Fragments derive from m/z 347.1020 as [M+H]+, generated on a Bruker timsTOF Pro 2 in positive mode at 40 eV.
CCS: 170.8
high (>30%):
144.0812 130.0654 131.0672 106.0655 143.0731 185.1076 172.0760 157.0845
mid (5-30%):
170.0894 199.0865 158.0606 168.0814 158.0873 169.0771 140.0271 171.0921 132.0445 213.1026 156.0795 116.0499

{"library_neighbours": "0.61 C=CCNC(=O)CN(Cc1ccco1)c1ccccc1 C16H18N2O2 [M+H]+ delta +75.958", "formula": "C15H15ClN6O2", "fragments": "144.0812 C10H10N+; 130.0654 C9H8N+; 106.0655 C7H8N+", "smiles": "Cc1noc(Cl)c1CCC(=O)Nc1cccc(Cc2nn[nH]n2)c1"}
